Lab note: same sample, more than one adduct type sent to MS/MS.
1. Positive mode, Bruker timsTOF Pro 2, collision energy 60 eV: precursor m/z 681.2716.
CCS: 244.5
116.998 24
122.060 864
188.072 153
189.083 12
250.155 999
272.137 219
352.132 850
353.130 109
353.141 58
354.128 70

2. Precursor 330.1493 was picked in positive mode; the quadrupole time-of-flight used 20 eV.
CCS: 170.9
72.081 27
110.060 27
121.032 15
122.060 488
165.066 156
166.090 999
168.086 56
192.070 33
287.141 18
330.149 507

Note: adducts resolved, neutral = 329.1412 from 681.2716 as [2M+Na]+, 329.1420 from 330.1493 as [M+H]+.
formula	C14H23N3O4S
fragments	from the [M+H]+ precursor, 192.070 C7H14NO3S+, 166.090 C6H16NO2S+, 165.066 C8H9N2O2+, 122.060 C7H8NO+
smiles	CCN(C(=O)NCc1ccc(OC)nc1)C(C)CS(C)(=O)=O
name	3-ethyl-3-(1-methanesulfonylpropan-2-yl)-1-[(6-methoxypyridin-3-yl)methyl]urea
